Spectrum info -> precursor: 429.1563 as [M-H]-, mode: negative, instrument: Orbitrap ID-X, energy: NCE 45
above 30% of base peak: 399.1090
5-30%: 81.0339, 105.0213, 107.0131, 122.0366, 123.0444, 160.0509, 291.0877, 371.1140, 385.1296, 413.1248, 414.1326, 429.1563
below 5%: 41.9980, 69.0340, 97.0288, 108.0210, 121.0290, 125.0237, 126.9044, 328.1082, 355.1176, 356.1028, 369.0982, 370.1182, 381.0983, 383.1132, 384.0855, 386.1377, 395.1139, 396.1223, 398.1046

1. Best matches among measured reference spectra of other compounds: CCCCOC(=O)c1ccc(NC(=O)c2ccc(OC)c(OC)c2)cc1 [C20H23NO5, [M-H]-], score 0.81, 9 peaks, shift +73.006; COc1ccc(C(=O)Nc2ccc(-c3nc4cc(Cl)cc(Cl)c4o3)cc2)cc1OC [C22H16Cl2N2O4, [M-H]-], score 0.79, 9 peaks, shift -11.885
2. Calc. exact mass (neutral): 430.1641
3. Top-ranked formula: C24H22N4O4
4. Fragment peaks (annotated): 413.1248 C23H17N4O4-, 399.1090 C22H15N4O4-, 291.0877 C16H11N4O2-
5. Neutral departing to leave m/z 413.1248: CH4
6. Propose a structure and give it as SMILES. COc1ccc(C(=O)Nc2ccc(-n3c(C)nc4ncccc4c3=O)cc2C)cc1OC
